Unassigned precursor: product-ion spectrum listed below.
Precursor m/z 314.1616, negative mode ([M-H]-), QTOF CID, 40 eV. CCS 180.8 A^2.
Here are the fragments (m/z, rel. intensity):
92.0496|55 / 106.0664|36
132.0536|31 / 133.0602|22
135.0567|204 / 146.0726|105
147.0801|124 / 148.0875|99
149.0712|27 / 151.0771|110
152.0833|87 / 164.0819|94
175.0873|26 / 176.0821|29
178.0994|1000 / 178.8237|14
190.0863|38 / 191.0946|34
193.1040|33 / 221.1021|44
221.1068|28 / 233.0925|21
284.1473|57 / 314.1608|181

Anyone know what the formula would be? C16H21N5O2
Can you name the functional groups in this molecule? amide; methoxy; pyridine; piperidine
Structure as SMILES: COCc1n[nH]c(C2CCCCN2C(=O)c2cccc(C)n2)n1
